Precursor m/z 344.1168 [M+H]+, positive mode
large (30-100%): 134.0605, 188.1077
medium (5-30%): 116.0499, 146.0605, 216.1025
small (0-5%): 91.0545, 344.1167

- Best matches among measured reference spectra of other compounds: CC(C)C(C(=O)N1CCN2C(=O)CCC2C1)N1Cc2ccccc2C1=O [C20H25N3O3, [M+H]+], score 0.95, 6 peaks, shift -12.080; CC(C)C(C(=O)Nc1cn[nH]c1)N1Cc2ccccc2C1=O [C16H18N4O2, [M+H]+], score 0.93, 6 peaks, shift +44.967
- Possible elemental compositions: C18H18ClN3O2 (+2.2 ppm), C13H19Cl2N7 (+4.7 ppm), C14H24Cl2FNO3 (-6.4 ppm), C8H13F4N9O2 (-9.6 ppm); 68 CHNOPSFCl formulas within 10 ppm
- Assigned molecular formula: C18H18ClN3O2
- Composition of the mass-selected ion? C18H19ClN3O2+
- What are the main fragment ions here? 216.1025 C13H14NO2+, 188.1077 C12H14NO+, 146.0605 C9H8NO+, 134.0605 C8H8NO+, 116.0499 C8H6N+
- Class-specific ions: 91.0545 = benzyl/tropylium
- Annotation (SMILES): CC(C)C(C(=O)Nc1cncc(Cl)c1)N1Cc2ccccc2C1=O
- Instrument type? Bruker timsTOF Pro 2
- CE: 20/40/60 eV combined
- Collision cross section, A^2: 186.5
